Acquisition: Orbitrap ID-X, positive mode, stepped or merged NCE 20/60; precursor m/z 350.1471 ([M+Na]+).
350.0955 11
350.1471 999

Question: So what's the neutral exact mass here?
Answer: 327.1583
Question: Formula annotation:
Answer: C18H21N3O3
Question: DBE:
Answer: 10
